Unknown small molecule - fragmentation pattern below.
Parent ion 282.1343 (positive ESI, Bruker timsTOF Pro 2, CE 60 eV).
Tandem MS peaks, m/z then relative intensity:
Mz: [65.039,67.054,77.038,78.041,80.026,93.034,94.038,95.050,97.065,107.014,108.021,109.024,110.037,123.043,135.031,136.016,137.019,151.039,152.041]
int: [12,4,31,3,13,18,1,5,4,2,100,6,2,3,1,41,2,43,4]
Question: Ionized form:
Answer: [M+H]+
Question: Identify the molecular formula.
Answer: C14H19NO5
Question: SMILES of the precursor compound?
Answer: COc1cccc(C(=O)NCC2(O)CCOC2C)c1O
Question: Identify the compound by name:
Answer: 2-hydroxy-N-[(3-hydroxy-2-methyloxolan-3-yl)methyl]-3-methoxybenzamide
